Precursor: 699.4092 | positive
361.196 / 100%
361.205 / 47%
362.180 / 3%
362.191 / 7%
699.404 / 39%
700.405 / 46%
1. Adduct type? [2M+Na]+
2. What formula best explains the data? C20H26N4O
3. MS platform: Bruker timsTOF Pro 2
4. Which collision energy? 20 eV
5. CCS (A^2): 287.7
